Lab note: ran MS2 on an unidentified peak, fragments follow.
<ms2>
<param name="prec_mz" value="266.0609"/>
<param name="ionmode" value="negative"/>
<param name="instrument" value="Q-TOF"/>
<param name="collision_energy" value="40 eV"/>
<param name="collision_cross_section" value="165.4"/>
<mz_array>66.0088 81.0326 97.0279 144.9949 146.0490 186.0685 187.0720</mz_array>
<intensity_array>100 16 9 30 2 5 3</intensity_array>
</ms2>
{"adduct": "[M-H]-", "formula": "C11H13N3O3S", "groups": "methoxy, benzene ring", "smiles": "c1(C)nnc(S(=O)(=O)Cc2cccc(OC)c2)[nH]1"}
